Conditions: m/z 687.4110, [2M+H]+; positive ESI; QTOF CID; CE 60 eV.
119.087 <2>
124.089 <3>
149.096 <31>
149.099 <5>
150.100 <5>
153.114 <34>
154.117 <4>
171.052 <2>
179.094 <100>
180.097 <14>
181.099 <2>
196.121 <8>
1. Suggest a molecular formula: C18H25N5O2
2. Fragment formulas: 179.094 C8H11N4O+; 153.114 C7H13N4+; 149.096 C10H13O+
3. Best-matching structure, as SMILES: COc1ccc(C)cc1C(C)NC(=O)NCCc1nnc2n1CCC2
